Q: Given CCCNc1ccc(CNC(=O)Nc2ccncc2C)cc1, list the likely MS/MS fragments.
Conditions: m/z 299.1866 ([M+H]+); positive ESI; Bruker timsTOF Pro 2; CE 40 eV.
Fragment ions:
High [> 30 %] | 109.0766; 148.1126
Mid [5–30 %] | 106.0657; 135.0558
Low [≤ 5 %] | 119.0735
